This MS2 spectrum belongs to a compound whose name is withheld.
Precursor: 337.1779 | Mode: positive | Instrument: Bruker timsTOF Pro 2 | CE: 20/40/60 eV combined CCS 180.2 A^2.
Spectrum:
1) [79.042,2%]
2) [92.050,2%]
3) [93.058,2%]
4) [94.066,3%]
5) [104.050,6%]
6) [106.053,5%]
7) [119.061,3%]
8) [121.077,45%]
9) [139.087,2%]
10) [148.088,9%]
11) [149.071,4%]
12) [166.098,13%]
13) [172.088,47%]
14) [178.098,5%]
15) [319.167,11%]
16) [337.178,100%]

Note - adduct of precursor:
[M+H]+
Which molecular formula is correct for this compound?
C18H20N6O
Which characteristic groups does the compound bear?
amide; aniline nitrogen; benzene ring; pyridine
Write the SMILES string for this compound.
CN(C)c1ccnc(C(=O)NCCc2nc(-c3ccccc3)n[nH]2)c1
